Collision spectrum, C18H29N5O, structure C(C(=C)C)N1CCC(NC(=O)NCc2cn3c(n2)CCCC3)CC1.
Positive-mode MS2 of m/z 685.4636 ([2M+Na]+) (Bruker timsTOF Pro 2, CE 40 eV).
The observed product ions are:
MZ        int       Ion
200.079   7         C9H11N3NaO+
200.082   13        C11H10N3O+
201.034   3
354.226   100       C18H29N5NaO+
